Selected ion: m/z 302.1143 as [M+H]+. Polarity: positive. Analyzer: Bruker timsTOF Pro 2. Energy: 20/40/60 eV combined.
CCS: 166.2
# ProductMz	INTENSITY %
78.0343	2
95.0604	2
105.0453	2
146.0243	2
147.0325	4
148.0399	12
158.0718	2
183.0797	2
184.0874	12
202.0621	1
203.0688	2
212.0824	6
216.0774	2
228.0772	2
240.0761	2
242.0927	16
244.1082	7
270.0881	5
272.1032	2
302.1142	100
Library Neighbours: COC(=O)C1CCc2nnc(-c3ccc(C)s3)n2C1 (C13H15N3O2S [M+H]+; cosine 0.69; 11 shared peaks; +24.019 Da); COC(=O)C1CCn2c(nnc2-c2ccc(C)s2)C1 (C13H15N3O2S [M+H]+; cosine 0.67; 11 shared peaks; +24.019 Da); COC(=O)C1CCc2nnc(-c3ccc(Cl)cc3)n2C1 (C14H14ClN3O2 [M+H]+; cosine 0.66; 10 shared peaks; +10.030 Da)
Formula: C15H15N3O4
Rdbe: 10
Smiles: COC(=O)C1CCc2nnc(-c3ccc4c(c3)OCO4)n2C1
